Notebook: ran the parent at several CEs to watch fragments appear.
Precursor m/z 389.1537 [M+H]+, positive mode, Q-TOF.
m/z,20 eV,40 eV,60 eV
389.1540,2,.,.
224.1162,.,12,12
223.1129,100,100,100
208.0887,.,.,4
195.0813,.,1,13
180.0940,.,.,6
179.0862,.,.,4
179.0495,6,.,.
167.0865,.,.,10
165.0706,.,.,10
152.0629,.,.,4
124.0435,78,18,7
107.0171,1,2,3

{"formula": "C20H24N2O4S", "smiles": "CC1Cc2cc(-c3ccc(CNC(=O)NCCS(C)(=O)=O)cc3)ccc2O1", "name": "3-(2-methanesulfonylethyl)-1-{[4-(2-methyl-2,3-dihydro-1-benzofuran-5-yl)phenyl]methyl}urea"}
